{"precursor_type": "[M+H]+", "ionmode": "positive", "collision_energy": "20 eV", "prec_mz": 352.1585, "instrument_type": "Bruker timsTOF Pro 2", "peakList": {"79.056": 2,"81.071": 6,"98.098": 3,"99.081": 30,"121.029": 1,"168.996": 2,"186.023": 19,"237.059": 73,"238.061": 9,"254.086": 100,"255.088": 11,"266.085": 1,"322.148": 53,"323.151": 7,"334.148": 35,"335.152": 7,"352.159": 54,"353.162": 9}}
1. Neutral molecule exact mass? 351.1504
2. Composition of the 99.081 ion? C6H11O+
3. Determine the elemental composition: C18H25NO4S
4. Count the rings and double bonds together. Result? 7
5. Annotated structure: C1CCC(S(=O)(=O)c2ccc(C(=O)NCC3(CCO)CC3)cc2)C1
